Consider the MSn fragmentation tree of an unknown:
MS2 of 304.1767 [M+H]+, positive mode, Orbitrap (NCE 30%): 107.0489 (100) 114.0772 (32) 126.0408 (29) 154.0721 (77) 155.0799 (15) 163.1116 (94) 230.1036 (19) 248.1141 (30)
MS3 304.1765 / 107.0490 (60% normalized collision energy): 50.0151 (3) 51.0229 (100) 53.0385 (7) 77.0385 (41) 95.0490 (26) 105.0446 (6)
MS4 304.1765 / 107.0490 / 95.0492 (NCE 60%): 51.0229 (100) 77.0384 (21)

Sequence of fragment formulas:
C15H22N5O2+, minus C8H15N5O gives C7H7O+, minus C gives C6H7O+
FORMULA: C15H21N5O2
SMILES: CCC(C)c1ccc(OCC(=O)Nc2nnn(CC)n2)cc1
